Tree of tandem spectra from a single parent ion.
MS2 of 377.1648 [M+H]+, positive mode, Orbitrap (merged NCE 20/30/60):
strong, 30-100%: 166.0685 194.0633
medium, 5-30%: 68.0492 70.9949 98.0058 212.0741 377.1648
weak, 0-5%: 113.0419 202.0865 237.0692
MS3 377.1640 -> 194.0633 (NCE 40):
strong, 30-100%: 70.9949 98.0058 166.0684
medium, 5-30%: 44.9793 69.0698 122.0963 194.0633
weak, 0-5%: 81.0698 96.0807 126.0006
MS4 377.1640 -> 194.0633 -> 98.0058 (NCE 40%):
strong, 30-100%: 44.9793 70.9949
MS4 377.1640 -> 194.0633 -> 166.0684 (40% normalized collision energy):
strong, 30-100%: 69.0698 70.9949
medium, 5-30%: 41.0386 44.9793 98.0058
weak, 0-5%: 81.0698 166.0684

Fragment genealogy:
C18H25N4O3S+ -(C8H13N3O2)-> C10H12NOS+ -(C6H8O)-> C4H4NS+
C18H25N4O3S+ -(C8H13N3O2)-> C10H12NOS+ -(CO)-> C9H12NS+
FORMULA: C18H24N4O3S
SMILES: C1C(O)CC(c2nnc(CC)o2)N1C(=O)c1sc(C2CCCC2)nc1C
